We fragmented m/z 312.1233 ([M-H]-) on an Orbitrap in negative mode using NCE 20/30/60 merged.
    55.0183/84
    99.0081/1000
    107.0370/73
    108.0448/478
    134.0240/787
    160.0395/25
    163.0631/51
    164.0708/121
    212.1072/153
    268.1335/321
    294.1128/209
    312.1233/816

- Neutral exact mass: 313.1314
- Provide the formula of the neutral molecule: C18H19NO4
- What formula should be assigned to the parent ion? C18H18NO4-
- Suggested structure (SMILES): O=C(O)CCC(=O)Nc1cccc(OCCc2ccccc2)c1
- Chemical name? 4-oxo-4-[3-(2-phenylethoxy)anilino]butanoic acid
